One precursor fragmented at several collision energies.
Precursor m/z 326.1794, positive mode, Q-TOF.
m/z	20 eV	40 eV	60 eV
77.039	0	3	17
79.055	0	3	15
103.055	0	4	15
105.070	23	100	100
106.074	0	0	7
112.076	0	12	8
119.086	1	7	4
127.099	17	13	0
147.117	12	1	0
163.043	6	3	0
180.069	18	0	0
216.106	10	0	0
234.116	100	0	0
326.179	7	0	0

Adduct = [M+H]+
Formula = C17H27NO3S
Smiles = CCCS(=O)(=O)C(C)C(=O)NCC(C)(C)c1ccccc1C
Name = N-[2-methyl-2-(2-methylphenyl)propyl]-2-(propane-1-sulfonyl)propanamide
